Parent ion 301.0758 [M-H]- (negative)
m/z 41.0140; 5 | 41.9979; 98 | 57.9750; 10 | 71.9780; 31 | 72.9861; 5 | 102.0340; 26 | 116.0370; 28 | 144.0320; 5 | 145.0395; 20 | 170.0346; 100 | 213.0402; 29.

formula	C14H14N4O2S
precursor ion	C14H13N4O2S-
fragments	213.0402 C10H5N4O2-, 41.9979 CNO-
rdbe	10
smiles	c12ccccc1nc1c(=O)nc(SCCCC)[nH]n1c2=O
instrument	Orbitrap ID-X
collision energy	60% (normalized)
